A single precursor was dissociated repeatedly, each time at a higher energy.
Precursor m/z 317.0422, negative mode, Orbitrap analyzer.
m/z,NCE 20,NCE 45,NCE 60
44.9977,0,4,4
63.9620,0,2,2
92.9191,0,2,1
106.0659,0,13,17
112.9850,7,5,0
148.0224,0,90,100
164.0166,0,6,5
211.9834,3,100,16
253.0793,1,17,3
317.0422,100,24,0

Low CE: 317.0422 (C15H13N2O2S2-) most intense. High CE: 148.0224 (C8H6NS-) most intense.
Adduct: [M-H]-
From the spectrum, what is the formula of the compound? C15H14N2O2S2
Putative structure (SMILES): Cc1nc2ccc(S(=O)(=O)Nc3ccccc3C)cc2s1
